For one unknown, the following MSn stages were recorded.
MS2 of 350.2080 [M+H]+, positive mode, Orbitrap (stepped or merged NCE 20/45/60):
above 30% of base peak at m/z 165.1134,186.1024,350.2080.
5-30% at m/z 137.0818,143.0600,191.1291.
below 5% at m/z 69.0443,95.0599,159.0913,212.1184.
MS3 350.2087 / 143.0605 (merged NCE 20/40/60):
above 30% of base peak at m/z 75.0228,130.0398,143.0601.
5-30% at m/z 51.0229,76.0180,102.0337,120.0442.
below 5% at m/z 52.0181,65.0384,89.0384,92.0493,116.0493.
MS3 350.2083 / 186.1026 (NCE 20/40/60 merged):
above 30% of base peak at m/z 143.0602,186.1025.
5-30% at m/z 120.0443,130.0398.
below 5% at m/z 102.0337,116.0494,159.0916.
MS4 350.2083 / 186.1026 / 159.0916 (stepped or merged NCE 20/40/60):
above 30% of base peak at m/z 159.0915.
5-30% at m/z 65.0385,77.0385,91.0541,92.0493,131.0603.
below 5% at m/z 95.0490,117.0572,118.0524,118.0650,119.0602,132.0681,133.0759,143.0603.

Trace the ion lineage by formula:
C19H24N7+, minus C10H17N5 gives C9H7N2+
C19H24N7+, minus C8H12N4 gives C11H12N3+, minus CHN gives C10H11N2+
1. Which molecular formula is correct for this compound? C19H23N7
2. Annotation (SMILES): c1ccc2nc(C)c(N3CCN(c4nccc(NCC)n4)CC3)nc2c1
